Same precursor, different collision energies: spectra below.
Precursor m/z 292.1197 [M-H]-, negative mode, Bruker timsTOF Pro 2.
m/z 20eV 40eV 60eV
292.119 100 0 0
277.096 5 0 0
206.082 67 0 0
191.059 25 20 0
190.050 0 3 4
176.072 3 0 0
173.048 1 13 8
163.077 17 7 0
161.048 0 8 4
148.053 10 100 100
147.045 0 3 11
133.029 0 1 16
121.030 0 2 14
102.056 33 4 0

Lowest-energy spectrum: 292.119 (C15H18NO5-) on top. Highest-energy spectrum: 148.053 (C9H8O2-) on top.
Top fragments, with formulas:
206.082 C11H12NO3-, 191.059 C10H9NO3-, 173.048 C10H7NO2-, 163.077 C10H11O2-, 148.053 C9H8O2-, 147.045 C9H7O2-, 133.029 C8H5O2-, 121.030 C7H5O2-
Predicted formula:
C15H19NO5
Structural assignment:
COc1ccc2c(c1)CC(C(=O)NCC(C)C(=O)O)CO2
